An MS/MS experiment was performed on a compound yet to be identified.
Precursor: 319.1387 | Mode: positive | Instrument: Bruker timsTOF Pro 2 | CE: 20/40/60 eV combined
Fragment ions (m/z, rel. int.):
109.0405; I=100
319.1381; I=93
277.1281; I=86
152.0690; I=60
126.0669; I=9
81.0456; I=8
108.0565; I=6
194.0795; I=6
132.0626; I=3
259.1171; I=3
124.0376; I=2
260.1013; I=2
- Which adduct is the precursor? [M+H]+
- What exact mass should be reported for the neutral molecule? 318.1304
- Formula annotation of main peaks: 277.1281 C11H16F3N4O+, 194.0795 C8H11F3NO+, 152.0690 C6H9F3N+, 132.0626 C6H8F2N+
- In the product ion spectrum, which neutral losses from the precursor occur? C2H2O (ketene) to 277.1281
- Best-fit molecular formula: C13H17F3N4O2
- What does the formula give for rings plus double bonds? 6
- Inferred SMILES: CC(=O)N1CC(NC(=O)c2c[nH]c(C)n2)CCC1C(F)(F)F
